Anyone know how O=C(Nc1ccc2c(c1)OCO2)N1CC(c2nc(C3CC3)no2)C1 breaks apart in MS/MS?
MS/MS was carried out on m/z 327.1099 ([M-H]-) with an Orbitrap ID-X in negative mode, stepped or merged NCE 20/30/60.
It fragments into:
[41.9980, 39%]
[132.0083, 26%]
[136.0394, 26%]
[164.0823, 8%]
[191.0451, 100%]
[327.1086, 10%]
